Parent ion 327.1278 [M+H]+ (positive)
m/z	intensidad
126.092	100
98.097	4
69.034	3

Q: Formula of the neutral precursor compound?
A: C16H20ClFN2O2
Q: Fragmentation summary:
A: 126.092 C7H12NO+, 98.097 C6H12N+, 69.034 C4H5O+
Q: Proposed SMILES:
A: CCC(C(=O)N(C)Cc1ccc(Cl)c(F)c1)N1CCCC1=O
Q: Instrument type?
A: Bruker timsTOF Pro 2
Q: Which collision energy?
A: 40 eV
Q: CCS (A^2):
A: 175.3
